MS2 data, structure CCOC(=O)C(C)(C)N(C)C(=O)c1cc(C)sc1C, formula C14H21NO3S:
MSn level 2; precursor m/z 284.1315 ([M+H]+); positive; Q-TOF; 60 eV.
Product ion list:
s >30%: [139.021 [C7H7OS+], 111.026 [C6H7S+], 78.046 [C6H6+], 77.038 [C6H5+], 67.054 [C5H7+]]
m 5-30%: [85.010, 70.996, 65.039 [C5H5+]]
